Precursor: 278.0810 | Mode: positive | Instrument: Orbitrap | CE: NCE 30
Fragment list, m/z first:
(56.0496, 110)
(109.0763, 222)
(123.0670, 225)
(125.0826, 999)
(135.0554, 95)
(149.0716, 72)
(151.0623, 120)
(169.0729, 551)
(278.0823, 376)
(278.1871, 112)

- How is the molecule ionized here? [M+H]+
- Which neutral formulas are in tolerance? C15H13F2NS (+0.2 ppm), C12H12ClN5O (+2.5 ppm), C12H14F3NOS (-4.0 ppm); 21 CHNOPSFCl formulas within 5 ppm
- Assigned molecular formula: C12H12ClN5O
- Single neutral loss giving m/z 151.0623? C6H6ClN
- Top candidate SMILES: O=C(Nc1ccccc1Cl)N1CCn2cnnc2C1
